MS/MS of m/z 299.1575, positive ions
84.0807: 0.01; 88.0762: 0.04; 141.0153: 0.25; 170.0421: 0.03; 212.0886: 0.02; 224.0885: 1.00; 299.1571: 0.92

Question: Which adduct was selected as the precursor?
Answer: [M+H]+
Question: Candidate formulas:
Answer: C15H20F2N2O2 (+3.2 ppm), C9H23ClN6O3 (-6.0 ppm), C10H18F4N6 (-9.0 ppm); 26 CHNOPSFCl formulas within 10 ppm
Question: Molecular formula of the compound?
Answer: C15H20F2N2O2
Question: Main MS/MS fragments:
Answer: 224.0885 C12H12F2NO+; 141.0153 C7H3F2O+; 88.0762 C4H10NO+
Question: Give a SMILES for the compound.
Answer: NCCCOC1CCN(C(=O)c2ccc(F)c(F)c2)CC1
Question: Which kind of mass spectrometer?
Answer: Bruker timsTOF Pro 2
Question: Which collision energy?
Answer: 20 eV
Question: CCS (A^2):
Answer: 168.0
